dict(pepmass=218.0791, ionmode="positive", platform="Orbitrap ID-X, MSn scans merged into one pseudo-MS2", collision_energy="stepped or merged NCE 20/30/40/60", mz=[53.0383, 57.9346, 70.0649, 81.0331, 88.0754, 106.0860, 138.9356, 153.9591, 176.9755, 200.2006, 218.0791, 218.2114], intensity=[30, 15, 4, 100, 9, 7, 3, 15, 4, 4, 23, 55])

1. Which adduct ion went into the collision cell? [M+Na]+
2. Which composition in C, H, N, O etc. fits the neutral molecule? C10H13NO3
3. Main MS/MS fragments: 53.0383 C4H5+
4. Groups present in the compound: carboxylic acid
5. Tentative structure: C1CCC(c2nc(C(=O)O)co2)CC1
